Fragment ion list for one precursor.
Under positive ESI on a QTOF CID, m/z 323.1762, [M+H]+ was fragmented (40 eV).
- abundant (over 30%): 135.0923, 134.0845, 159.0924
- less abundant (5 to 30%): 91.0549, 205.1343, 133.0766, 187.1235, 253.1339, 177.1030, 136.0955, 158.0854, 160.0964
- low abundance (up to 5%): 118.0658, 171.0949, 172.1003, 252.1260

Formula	C20H22N2O2
Smiles	O=C(Cc1ccccc1)N1CCc2ccc(NC3CCOC3)cc21
